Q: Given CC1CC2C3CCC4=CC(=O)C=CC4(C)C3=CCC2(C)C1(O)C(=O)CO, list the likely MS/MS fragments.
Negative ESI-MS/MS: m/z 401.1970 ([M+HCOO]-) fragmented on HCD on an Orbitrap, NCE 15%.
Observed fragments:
355.1897	84
325.1794	1000
44.9977	99
